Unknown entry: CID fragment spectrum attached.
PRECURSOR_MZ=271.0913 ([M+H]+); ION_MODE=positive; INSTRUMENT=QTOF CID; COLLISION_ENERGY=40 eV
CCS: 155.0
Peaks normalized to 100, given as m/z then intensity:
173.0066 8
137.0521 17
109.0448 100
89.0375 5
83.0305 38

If [M+H]+ is correct, the neutral compound is 271.0913 - 1.0073 = 270.0840 Da.
formula_candidates=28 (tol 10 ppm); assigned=C12H15FN2O2S; error=+0.7 ppm; rdbe=6
Explaining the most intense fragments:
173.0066 C7H6FO2S+, loss of C5H10N2
109.0448 C7H6F+, loss of C5H10N2O2S; fluorobenzyl
89.0375 C7H5+, loss of C5H11FN2O2S
Best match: O=S(=O)(NC(CC)CC#N)c1c(C)cccc1F [C12H15FN2O2S]
